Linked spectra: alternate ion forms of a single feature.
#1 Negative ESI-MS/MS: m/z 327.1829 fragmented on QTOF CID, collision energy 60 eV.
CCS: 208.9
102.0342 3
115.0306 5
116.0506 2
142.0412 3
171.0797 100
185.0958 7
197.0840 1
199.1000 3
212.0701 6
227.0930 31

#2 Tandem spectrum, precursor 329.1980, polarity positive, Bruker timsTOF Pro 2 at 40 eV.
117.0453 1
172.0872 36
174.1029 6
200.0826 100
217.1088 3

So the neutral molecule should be 328.1902 from 327.1829 as [M-H]-; 328.1907 from 329.1980 as [M+H]+.
Formula	C18H24N4O2
Fragments	from the [M-H]- precursor, 227.0930 C12H11N4O-, 185.0958 C13H13O-, 171.0797 C12H11O-, 142.0412 C8H4N3-, 102.0342 C7H4N-
Smiles	CCc1nc(-c2ccc(C(=O)NCC3(C)CCCCO3)cc2)n[nH]1
